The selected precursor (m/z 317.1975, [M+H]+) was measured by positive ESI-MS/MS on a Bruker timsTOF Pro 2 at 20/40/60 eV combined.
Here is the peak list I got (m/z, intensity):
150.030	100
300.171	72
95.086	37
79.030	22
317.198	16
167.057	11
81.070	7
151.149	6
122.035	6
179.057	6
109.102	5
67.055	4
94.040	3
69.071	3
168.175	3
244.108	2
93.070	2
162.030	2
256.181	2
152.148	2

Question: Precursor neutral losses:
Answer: H3N (ammonia) to 300.171
Question: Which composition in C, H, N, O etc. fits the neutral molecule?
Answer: C17H24N4O2
Question: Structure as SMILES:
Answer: CC(C)C1N(C(=O)c2nccnc2C(N)=O)CC12CCCCC2
